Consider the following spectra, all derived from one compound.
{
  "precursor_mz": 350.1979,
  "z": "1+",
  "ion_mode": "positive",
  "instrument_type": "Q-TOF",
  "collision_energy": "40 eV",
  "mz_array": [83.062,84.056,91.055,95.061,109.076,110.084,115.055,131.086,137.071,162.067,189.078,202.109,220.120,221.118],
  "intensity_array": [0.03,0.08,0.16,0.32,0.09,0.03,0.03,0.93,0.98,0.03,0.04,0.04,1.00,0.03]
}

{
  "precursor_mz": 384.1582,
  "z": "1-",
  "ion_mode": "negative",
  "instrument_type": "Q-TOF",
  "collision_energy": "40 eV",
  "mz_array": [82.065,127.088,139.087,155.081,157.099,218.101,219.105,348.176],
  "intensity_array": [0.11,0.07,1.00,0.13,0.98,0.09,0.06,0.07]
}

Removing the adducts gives 349.1906 from 350.1979 as [M+H]+, 349.1888 from 384.1582 as [M+Cl]-.
{"formula": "C20H23N5O", "fragments": "from the [M+H]+ precursor, 220.120 C10H14N5O+, 137.071 C7H9N2O+, 131.086 C10H11+, 95.061 C5H7N2+, 91.055 C7H7+", "smiles": "Cn1cncc1CCC(=O)Nc1ccnn1C1CCCc2ccccc21"}
